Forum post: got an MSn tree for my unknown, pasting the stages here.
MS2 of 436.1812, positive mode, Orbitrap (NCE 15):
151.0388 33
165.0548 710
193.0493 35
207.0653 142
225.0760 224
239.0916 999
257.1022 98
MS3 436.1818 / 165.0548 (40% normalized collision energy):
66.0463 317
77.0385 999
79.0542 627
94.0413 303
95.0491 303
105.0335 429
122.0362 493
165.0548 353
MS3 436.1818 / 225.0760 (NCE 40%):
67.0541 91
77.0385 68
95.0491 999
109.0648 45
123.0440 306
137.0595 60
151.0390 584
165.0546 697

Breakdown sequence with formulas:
C18H30NO11+, minus C9H21NO8 gives C9H9O3+
C18H30NO11+, minus C7H17NO6 gives C11H13O5+
ADDUCT: [M+NH4]+
FORMULA: C18H26O11
NAME: oleoside dimethyl ester
SMILES: CC=C1C(OC2OC(CO)C(O)C(O)C2O)OC=C(C(=O)OC)C1CC(=O)OC
